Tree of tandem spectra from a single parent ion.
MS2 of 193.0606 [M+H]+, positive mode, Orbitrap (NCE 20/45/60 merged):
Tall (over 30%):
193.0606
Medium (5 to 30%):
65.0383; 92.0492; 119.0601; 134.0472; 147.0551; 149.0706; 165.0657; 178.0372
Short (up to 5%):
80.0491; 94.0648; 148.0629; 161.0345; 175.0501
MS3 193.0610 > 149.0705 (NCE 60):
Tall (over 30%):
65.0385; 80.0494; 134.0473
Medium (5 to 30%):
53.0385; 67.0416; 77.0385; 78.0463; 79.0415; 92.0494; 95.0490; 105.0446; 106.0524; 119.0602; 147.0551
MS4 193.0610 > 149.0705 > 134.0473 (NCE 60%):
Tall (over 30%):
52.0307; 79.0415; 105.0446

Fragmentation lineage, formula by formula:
C9H9N2O3+ -(CO2)-> C8H9N2O+ -(CH3)-> C7H6N2O+
formula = C9H8N2O3
smiles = Cn1ncc2c(O)cc(C(=O)O)cc21
